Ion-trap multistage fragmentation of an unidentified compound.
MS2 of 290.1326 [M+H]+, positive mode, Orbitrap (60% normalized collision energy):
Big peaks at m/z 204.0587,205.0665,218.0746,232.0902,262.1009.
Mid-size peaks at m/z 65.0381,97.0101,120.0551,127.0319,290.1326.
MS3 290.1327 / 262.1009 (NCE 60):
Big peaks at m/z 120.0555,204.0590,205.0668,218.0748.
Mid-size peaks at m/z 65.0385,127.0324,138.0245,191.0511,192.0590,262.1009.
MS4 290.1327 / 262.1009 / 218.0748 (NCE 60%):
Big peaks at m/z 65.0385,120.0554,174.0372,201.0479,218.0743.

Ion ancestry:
C15H20N3OS+, minus C2H4 gives C13H16N3OS+, minus C2H4O gives C11H12N3S+
Q: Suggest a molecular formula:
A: C15H19N3OS
Q: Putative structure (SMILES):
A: CCNc1cc(-c2nc(C3CCOCC3)cs2)ccn1
